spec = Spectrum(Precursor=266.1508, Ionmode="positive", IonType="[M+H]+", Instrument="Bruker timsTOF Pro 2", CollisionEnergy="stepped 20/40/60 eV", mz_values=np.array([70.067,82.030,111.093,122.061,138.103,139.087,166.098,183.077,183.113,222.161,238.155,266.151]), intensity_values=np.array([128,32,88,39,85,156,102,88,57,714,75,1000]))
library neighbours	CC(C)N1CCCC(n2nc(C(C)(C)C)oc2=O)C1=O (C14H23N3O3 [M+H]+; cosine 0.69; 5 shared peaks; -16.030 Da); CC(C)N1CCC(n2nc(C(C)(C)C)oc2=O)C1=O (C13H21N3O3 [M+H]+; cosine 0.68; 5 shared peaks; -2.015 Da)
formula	C13H19N3O3
neutral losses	CO (carbon monoxide) to 238.155
diagnostic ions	70.067 = pyrrolinium (proline/pyrrolidine immonium)
groups	lactam
smiles	CC(C)(C)c1nn(C2CCN(C3CC3)C2=O)c(=O)o1
